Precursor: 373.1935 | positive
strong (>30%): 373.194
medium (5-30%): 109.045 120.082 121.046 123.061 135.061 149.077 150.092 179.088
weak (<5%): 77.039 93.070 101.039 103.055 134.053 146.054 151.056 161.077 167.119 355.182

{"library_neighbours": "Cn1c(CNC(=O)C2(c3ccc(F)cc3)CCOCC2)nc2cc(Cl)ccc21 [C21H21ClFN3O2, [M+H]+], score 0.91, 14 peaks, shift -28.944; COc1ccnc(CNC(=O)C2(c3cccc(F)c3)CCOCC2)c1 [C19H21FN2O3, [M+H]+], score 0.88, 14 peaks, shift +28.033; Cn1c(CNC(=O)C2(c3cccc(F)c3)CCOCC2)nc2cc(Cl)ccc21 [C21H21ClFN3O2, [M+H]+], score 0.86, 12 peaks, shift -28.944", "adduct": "[M+H]+", "candidate_formulas": "C15H31Cl2FN4O (+0.9 ppm), C21H25FN2O3 (+3.5 ppm), C24H24N2O2 (+6.6 ppm), C12H29ClN6O5 (-6.9 ppm), C16H25F5N2O2 (+7.0 ppm); 68 CHNOPSFCl formulas within 10 ppm", "formula": "C21H25FN2O3", "diagnostic_ions": "109.045 = fluorobenzyl", "smiles": "COc1c(C)cnc(CNC(=O)C2(c3ccc(F)cc3)CCOCC2)c1C", "name": "4-(4-fluorophenyl)-N-[(4-methoxy-3,5-dimethylpyridin-2-yl)methyl]oxane-4-carboxamide", "instrument": "Bruker timsTOF Pro 2", "collision_energy": "stepped 20/40/60 eV", "ccs": "190.3"}
